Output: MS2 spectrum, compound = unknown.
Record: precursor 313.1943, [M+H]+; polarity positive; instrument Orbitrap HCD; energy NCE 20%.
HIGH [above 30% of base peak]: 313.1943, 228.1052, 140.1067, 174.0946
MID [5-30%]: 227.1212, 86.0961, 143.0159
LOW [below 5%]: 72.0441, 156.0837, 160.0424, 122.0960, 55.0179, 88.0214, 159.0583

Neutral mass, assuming [M+H]+: 313.1943 - 1.0073 = 312.1870 Da.
Tolerance 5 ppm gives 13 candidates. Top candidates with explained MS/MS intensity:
C16H28N2O2S -0.4 ppm, 100%
C14H22F2N6 -1.2 ppm, 38%
C9H25FN8OS +4.5 ppm, 64%
C11H23F3N6O -4.9 ppm, 37%
The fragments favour C16H28N2O2S (-0.4 ppm; RDBE 4).
Peak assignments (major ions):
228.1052 C11H18NO2S+, loss of C5H11N
227.1212 C11H19N2OS+, loss of C5H10O
174.0946 C8H16NOS+, loss of C8H13NO
140.1067 C8H14NO+, loss of C8H15NOS
86.0961 C5H12N+, loss of C11H17NO2S
Identified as O=C(CCSCCC(=O)NC1CCCC1)NC1CCCC1 (molecular formula C16H28N2O2S).
